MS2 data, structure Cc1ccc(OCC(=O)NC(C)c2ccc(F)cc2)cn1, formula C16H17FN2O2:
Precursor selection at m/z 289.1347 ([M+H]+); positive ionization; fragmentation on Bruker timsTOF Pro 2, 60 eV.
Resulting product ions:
High (>30%) | 110.0609
Mid (5-30%) | 77.0397 82.0664 [C5H8N+] 94.0297 103.0551 123.0617 [C8H8F+]
Low (<5%) | 80.0508
CCS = 164.1
